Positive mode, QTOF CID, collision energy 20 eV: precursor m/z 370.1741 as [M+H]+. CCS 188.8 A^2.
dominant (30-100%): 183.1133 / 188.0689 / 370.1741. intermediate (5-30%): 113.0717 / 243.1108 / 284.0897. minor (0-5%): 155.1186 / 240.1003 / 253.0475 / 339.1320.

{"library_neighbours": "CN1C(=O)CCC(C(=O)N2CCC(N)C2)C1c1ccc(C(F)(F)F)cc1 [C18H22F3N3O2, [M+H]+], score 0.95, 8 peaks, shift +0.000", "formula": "C18H22F3N3O2", "fragments": "188.0689 C9H9F3N+, 183.1133 C9H15N2O2+, 113.0717 C5H9N2O+", "rdbe": "8", "smiles": "FC(F)(F)c1ccc(C2C(C(=O)N3CCNCC3)CCC(=O)N2C)cc1"}
